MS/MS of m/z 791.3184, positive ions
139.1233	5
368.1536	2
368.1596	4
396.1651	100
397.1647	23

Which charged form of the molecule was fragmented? [2M+H]+. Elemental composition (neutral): C18H20F3N5O2. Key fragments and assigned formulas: 139.1233 C8H15N2+. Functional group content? amide, benzene ring, piperidine, trifluoromethyl. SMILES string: CC(=O)N(C)C1CCN(C(=O)c2cn(-c3ccccc3C(F)(F)F)nn2)CC1. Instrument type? Bruker timsTOF Pro 2. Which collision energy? 20 eV. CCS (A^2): 277.4.
